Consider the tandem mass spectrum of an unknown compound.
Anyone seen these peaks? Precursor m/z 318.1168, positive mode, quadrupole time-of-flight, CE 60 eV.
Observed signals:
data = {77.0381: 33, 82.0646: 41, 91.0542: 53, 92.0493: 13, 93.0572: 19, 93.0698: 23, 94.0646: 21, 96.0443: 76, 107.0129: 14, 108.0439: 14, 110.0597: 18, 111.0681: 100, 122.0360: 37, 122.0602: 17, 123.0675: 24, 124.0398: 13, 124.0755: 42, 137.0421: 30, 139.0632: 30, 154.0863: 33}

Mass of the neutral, [M+H]+ basis: 318.1168 - 1.0073 = 317.1095 Da
Formula: C17H19NO3S, +3.0 ppm, RDBE 9 (one of 47 candidates at 10 ppm).
Peak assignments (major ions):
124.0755 C7H10NO+, loss of C10H10O2S
122.0360 C7H6O2+, loss of C10H14NOS
111.0681 C6H9NO+, loss of C11H11O2S
91.0542 C7H7+, loss of C10H13NO3S
77.0381 C6H5+, loss of C11H15NO3S; phenyl
Rough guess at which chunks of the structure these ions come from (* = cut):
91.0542 *c1ccc(C)cc1
77.0381 *c1ccc(*)cc1
Everything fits N-(3,5-dimethoxyphenyl)-2-[(4-methylphenyl)sulfanyl]acetamide, C17H19NO3S, SMILES COc1cc(NC(=O)CSc2ccc(C)cc2)cc(OC)c1.
